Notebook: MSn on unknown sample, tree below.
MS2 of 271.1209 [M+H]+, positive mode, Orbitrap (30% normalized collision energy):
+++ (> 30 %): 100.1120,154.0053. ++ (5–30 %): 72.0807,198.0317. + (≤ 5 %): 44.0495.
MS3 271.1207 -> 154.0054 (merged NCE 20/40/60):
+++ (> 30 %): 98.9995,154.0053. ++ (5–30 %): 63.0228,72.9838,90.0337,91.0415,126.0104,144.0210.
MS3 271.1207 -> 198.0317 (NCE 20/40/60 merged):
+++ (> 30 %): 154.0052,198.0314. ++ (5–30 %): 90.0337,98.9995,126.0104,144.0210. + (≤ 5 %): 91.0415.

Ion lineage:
C13H20ClN2O2+ -(C6H15NO)-> C7H5ClNO+
C13H20ClN2O2+ -(C4H11N)-> C9H9ClNO2+
{"formula": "C13H19ClN2O2", "smiles": "CCN(CC)CCOC(=O)c1ccc(N)cc1Cl", "name": "Chloroprocaine"}
